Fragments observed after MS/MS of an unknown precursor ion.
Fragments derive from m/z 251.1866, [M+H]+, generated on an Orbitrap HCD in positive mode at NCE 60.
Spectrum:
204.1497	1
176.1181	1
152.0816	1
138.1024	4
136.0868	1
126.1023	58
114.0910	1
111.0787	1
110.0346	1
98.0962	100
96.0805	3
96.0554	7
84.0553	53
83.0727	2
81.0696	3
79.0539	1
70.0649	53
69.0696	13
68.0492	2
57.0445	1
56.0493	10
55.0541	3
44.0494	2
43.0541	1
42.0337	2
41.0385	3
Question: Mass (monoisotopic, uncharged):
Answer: 250.1794
Question: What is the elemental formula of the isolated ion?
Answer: C13H23N4O+
Question: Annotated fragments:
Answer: 138.1024 C7H12N3+, 126.1023 C6H12N3+, 98.0962 C6H12N+, 96.0805 C6H10N+, 84.0553 C3H6N3+, 70.0649 C4H8N+, 69.0696 C5H9+, 56.0493 C3H6N+
Question: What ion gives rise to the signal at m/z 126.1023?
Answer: C6H12N3+
Question: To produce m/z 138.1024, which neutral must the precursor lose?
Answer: C6H11NO
Question: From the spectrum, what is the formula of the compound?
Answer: C13H22N4O
Question: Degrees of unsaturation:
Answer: 5
Question: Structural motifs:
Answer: amide; secondary amine; piperidine; pyrazole
Question: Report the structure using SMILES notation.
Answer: CC1(C(=O)Nc2cc(C(C)C)[nH]n2)CCCNC1
Question: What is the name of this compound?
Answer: 3-methyl-N-[3-(propan-2-yl)-1H-pyrazol-5-yl]piperidine-3-carboxamide
